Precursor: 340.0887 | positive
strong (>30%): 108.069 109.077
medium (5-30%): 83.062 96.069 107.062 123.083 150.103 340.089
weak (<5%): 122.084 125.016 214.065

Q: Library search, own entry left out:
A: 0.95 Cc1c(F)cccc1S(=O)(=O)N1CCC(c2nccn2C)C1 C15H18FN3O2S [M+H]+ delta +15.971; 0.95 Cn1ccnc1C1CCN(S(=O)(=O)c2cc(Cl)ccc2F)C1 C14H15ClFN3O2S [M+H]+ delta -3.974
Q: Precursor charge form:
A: [M+H]+
Q: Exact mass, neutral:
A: 339.0808
Q: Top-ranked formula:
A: C15H18ClN3O2S
Q: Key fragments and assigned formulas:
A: 150.103 C8H12N3+; 109.077 C6H9N2+; 108.069 C6H8N2+; 96.069 C5H8N2+; 83.062 C4H7N2+
Q: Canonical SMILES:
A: Cc1cccc(Cl)c1S(=O)(=O)N1CCC(c2nccn2C)C1
Q: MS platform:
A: Bruker timsTOF Pro 2
Q: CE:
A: 40 eV
Q: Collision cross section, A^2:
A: 171.5
